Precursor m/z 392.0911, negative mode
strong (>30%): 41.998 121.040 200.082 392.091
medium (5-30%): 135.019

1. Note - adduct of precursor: [M-H]-
2. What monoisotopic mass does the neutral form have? 393.0993
3. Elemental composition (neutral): C20H16ClN5O2
4. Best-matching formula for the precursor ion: C20H15ClN5O2-
5. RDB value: 15
6. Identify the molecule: 1-{[5-(4-CHLOROPHENYL)-1,2,4-OXADIAZOL-3-YL]METHYL}-N-[(PYRIDIN-3-YL)METHYL]-1H-PYRROLE-2-CARBOXAMIDE
7. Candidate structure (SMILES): O=C(NCc1cccnc1)c1cccn1Cc1noc(-c2ccc(Cl)cc2)n1
8. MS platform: Orbitrap ID-X
9. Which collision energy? NCE 20%
